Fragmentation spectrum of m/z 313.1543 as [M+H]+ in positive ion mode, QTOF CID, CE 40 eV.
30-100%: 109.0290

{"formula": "C18H20N2O3", "precursor_ion": "C18H21N2O3+", "smiles": "Cc1occc1C(=O)NC(Cc1ccccc1)C(=O)NC1CC1", "name": "N-cyclopropyl-2-[(2-methylfuran-3-yl)formamido]-3-phenylpropanamide"}
